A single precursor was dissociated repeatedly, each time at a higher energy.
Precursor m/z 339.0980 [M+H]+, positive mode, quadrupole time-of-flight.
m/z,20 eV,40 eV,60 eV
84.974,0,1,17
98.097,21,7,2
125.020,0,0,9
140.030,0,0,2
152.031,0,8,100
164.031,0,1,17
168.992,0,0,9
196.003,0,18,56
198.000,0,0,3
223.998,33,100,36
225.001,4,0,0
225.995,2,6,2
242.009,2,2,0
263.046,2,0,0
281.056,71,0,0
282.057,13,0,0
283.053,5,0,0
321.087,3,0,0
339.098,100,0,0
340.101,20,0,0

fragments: 281.056 C13H11F2N2OS+, 223.998 C10H4F2NOS+, 196.003 C9H4F2NS+, 98.097 C6H12N+
formula: C16H16F2N2O2S
smiles: CC1CN(C(=O)c2csc(-c3c(F)cccc3F)n2)CC(C)O1
